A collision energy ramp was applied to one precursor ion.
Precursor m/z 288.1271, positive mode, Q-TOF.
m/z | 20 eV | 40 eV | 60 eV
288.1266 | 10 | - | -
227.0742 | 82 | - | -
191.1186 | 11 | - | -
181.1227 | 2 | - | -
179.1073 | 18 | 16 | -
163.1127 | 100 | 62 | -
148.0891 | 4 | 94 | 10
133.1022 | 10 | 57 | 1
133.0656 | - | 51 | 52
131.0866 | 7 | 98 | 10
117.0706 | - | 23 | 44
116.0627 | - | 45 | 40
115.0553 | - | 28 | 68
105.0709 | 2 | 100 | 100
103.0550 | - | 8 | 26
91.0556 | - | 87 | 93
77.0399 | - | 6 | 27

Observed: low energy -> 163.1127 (C11H15O+) base peak; high energy -> 105.0709 (C8H9+) base peak.
Adduct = [M+H]+
Fragments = 227.0742 C11H15O3S+, 163.1127 C11H15O+, 148.0891 C10H12O+, 133.1022 C10H13+, 131.0866 C10H11+, 117.0706 C9H9+, 105.0709 C8H9+, 103.0550 C8H7+
Formula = C13H21NO4S
Smiles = COc1cc(C)c(S(=O)(=O)NCCO)cc1C(C)C
